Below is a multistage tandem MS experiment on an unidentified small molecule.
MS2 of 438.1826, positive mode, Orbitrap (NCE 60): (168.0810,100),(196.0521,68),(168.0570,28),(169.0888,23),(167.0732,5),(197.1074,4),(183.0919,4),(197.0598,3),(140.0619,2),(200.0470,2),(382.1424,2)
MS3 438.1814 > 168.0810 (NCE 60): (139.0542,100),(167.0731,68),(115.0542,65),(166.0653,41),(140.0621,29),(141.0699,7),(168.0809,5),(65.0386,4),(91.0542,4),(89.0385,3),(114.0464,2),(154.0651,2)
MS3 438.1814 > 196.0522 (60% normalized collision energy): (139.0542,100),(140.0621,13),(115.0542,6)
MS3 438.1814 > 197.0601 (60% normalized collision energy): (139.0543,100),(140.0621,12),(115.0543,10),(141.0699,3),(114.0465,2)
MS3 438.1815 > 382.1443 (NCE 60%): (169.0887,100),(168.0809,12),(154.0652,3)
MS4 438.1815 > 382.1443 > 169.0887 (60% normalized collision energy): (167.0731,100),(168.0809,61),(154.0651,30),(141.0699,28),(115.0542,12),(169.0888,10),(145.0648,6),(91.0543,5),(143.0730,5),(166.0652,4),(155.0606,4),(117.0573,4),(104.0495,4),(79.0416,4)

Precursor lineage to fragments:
C27H24N3O3+ -(C15H14N2O3)-> C12H10N+
C27H24N3O3+ -(C14H16N3O)-> C13H8O2+
C27H24N3O3+ -(C14H15N3O)-> C13H9O2+
C27H24N3O3+ -(C2H4N2)-> C25H20NO3+ -(C13H9O3)-> C12H11N+
Adduct: [M+H]+
Formula: C27H23N3O3
Smiles: c1cc(-c2ccc(OC(=O)N(C)Cc3cccc(-c4ccncc4)c3)cc2)ccc1C(N)=O
